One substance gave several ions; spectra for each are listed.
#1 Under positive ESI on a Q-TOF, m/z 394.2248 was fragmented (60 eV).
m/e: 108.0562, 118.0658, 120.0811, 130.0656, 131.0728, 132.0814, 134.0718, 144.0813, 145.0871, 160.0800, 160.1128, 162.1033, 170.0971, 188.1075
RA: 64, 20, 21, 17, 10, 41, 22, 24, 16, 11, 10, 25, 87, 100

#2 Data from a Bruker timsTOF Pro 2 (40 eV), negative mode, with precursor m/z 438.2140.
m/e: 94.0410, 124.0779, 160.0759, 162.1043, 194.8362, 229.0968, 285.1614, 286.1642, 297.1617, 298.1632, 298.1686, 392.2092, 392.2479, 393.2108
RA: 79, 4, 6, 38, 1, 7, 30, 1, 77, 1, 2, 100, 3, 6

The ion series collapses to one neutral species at 393.2175 from 394.2248 as [M+H]+, 393.2158 from 438.2140 as [M+HCOO]-.
FORMULA	C22H27N5O2
FRAGMENTS	from the [M+H]+ precursor, 188.1075 C12H14NO+, 170.0971 C12H12N+, 162.1033 C9H12N3+, 132.0814 C9H10N+, 108.0562 C5H6N3+
SMILES	CC(NC(=O)C1CCN(c2cnccn2)CC1)c1cccc(N2CCCC2=O)c1
